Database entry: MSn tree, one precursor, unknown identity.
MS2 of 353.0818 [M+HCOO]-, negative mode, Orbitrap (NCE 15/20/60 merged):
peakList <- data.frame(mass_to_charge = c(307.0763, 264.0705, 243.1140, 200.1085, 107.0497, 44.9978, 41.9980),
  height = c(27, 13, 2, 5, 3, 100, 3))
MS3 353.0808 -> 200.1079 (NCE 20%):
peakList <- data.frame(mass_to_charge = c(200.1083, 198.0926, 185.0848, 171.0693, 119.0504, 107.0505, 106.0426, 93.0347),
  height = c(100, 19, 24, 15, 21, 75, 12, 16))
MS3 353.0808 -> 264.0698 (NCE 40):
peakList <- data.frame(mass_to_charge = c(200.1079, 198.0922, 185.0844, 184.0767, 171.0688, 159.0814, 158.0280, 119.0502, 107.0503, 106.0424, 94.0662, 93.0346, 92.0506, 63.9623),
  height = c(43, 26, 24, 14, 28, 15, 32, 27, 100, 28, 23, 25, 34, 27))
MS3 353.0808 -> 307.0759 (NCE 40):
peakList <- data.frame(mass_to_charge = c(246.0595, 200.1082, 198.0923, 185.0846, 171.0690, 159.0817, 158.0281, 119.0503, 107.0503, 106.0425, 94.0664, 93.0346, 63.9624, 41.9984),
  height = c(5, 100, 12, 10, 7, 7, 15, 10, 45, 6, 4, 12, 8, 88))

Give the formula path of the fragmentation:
C15H17N2O6S- -(C2H3NO5S)-> C13H14NO-
C15H17N2O6S- -(C2H3NO3)-> C13H14NO3S-
C15H17N2O6S- -(CH2O2)-> C14H15N2O4S-
formula: C14H16N2O4S
smiles: CN1C(=O)NC2c3ccccc3OC13CCCS(=O)(=O)C23
